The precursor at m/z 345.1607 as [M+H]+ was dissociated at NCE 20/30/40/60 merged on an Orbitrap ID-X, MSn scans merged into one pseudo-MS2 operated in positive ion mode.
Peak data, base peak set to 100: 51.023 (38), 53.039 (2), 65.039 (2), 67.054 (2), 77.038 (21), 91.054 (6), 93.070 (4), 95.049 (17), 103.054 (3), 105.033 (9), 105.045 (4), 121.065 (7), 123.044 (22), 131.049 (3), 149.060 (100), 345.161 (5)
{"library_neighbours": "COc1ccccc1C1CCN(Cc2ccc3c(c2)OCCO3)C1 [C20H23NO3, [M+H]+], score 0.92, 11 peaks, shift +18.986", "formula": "C19H21FN2O3", "fragments": "149.060 C9H9O2+, 123.044 C7H7O2+, 95.049 C6H7O+, 77.038 C6H5+, 51.023 C4H3+", "smiles": "Fc1ccc(OCC2CCN(Cc3ccc4c(c3)OCCO4)C2)nc1"}
